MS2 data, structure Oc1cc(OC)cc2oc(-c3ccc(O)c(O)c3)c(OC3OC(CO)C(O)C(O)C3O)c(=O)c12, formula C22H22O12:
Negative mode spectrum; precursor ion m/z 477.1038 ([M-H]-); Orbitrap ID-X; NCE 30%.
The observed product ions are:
**over 30%** 314.0414; 315.0491
**5 to 30%** 477.1018
**up to 5%** 299.0187
